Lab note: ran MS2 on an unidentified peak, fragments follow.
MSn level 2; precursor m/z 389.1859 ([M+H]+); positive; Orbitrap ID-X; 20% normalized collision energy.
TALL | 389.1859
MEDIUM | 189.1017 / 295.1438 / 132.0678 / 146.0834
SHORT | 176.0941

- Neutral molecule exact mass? 388.1787
- Formula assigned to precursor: C24H25N2O3+
- For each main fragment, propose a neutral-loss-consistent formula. 295.1438 C18H19N2O2+; 189.1017 C11H13N2O+; 176.0941 C10H12N2O+; 146.0834 C9H10N2+; 132.0678 C8H8N2+
- Write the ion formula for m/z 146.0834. C9H10N2+
- Anyone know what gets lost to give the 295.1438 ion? C6H6O
- Based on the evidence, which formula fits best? C24H24N2O3
- IHD? 14
- Can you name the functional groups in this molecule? alcohol, benzene ring, imidazole
- Predicted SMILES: Cc1ccc(OCC(O)Cn2c(COc3ccccc3)nc3ccccc32)cc1
